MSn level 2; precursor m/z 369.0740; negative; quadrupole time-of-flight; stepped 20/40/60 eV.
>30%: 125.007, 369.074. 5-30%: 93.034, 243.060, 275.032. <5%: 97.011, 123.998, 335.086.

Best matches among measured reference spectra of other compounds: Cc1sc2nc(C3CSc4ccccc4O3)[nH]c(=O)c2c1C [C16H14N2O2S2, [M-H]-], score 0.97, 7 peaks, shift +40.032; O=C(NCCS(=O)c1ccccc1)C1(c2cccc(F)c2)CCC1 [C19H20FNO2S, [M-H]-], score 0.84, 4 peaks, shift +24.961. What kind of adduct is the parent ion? [M-H]-. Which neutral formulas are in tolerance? C19H18N2O2S2 (+0.8 ppm), C11H23Cl2F2N2O3P (+5.8 ppm), C12H15N6O6P (+6.0 ppm), C14H24FO4PS2 (-6.7 ppm), C21H16F2O2S (-7.1 ppm); 161 CHNOPSFCl formulas within 10 ppm. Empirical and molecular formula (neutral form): C19H18N2O2S2. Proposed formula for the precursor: C19H17N2O2S2-. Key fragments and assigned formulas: 275.032 C13H11N2OS2-; 243.060 C13H11N2OS-; 125.007 C6H5OS-. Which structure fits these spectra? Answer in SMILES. c1ccc2c(c1)SCC(c1nc3sc4c(c3c(=O)[nH]1)CCCCC4)O2.
